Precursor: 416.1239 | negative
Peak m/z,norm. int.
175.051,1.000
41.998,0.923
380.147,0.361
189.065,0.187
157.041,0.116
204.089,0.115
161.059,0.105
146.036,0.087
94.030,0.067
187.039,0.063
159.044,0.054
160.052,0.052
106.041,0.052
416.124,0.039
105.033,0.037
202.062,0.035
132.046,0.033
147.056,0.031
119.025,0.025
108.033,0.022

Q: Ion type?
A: [M+Cl]-
Q: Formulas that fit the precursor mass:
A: C18H19N7O3 (-1.2 ppm), C12H24ClF4N5O2 (-2.5 ppm), C12H25Cl2N9O (-3.7 ppm), C26H20FNO (+4.2 ppm); 46 CHNOPSFCl formulas within 5 ppm
Q: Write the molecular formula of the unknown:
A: C18H19N7O3
Q: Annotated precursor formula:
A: C18H19ClN7O3-
Q: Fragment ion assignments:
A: 380.147 C18H18N7O3-, 204.089 C9H10N5O-, 175.051 C9H7N2O2-, 160.052 C8H6N3O-, 157.041 C9H5N2O-, 147.056 C8H7N2O-, 132.046 C8H6NO-, 41.998 CNO-
Q: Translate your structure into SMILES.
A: COc1ccc(NC(=O)NCc2cccc(C(N)=O)c2)cc1-n1nnnc1C
Q: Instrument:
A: Orbitrap ID-X, MSn scans merged into one pseudo-MS2
Q: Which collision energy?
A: stepped or merged NCE 20/30/40/60
